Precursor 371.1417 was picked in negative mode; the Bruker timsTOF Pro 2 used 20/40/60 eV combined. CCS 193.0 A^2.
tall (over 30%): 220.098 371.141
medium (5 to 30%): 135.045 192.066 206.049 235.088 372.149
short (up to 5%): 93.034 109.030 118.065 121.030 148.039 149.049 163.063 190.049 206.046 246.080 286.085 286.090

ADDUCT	[M-H]-
NEUTRAL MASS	372.1485
PRECURSOR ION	C20H20FN2O4-
FRAGMENTS	246.080 C13H12NO4-, 220.098 C12H14NO3-, 192.066 C10H10NO3-, 135.045 C8H7O2-
FORMULA	C20H21FN2O4
RDBE	11
GROUPS	amide, benzene ring, aryl fluoride
SMILES	c12cc(C(=O)N(CC)CC(=O)NCc3ccc(F)cc3)ccc1OCCO2
NAME	2-[1-(2,3-dihydro-1,4-benzodioxin-6-yl)-N-ethylformamido]-N-[(4-fluorophenyl)methyl]acetamide
